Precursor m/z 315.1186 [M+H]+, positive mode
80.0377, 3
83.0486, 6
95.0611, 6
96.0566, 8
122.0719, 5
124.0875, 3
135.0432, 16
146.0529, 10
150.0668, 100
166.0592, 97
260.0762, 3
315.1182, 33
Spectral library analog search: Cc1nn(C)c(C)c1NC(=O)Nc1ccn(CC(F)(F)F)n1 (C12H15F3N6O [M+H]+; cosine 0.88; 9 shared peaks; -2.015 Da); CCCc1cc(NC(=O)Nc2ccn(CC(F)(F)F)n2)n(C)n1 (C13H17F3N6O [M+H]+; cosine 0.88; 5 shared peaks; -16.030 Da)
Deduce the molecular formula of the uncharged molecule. C12H13F3N6O
What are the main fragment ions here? 166.0592 C5H7F3N3+; 150.0668 C7H8N3O+; 146.0529 C5H6F2N3+
Anyone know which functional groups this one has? urea; pyrazole; pyrimidine; trifluoromethyl
Deduced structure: c1nc(CC)ncc1NC(=O)Nc1ccn(CC(F)(F)F)n1
Which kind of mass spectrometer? Bruker timsTOF Pro 2
Energy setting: 20/40/60 eV combined
Collision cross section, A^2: 169.5
